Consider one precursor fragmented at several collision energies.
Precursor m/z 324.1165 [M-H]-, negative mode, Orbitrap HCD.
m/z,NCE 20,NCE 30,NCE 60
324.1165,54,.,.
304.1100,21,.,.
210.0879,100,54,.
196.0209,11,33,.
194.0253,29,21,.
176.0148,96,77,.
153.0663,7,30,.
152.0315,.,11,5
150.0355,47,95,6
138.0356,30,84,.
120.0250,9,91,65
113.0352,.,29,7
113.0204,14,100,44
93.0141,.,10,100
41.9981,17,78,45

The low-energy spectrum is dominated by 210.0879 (C9H12N3O3-), the high-energy spectrum by 93.0141 (C6H2F-).
Q: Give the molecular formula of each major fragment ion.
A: 304.1100 C15H15FN3O3-; 210.0879 C9H12N3O3-; 176.0148 C9H3FNO2-; 153.0663 C7H9N2O2-; 152.0315 C8H4F2N-; 138.0356 C7H5FNO-; 120.0250 C7H3FN-; 113.0352 C4H5N2O2-
Q: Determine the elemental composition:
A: C15H17F2N3O3
Q: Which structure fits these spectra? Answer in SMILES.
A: CC1CN(C(=O)CNC(=O)c2ccc(F)cc2F)CC(=O)N1C
